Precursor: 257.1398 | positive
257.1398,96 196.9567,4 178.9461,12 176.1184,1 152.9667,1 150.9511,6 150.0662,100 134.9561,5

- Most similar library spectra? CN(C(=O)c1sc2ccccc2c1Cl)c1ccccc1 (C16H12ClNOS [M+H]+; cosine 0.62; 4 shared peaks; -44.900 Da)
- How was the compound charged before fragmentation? [M+H]+
- Possible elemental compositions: C14H16N4O (+0.4 ppm), C6H18ClFN8 (-0.7 ppm), C14H24S2 (+2.3 ppm), C11H17FN4O2 (-4.0 ppm); 5 CHNOPSFCl formulas within 5 ppm
- what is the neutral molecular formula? C14H16N4O
- Fragment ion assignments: 150.0662 C7H8N3O+
- Best-matching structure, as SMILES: Cc1nc(N)nc(C)c1C(=O)NCc1ccccc1
- Assigned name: 2-amino-N-benzyl-4,6-dimethylpyrimidine-5-carboxamide
- Instrument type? Orbitrap ID-X
- Energy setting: NCE 20
